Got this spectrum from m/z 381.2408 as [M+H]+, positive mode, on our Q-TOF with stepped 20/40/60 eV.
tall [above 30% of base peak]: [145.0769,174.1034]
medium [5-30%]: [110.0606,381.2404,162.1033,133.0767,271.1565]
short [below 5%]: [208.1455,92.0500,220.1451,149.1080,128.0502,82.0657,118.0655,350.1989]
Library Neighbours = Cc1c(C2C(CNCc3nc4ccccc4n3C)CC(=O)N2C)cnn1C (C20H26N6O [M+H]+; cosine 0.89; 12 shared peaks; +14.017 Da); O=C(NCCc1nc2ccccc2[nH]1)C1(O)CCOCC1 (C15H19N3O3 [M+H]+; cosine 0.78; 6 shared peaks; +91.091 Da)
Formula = C21H28N6O
Fragments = 174.1034 C10H12N3+, 162.1033 C9H12N3+, 145.0769 C9H9N2+, 133.0767 C8H9N2+, 110.0606 C6H8NO+
Smiles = Cc1nn(C)c(C)c1C1C(CNCc2nc3ccccc3n2C)CC(=O)N1C
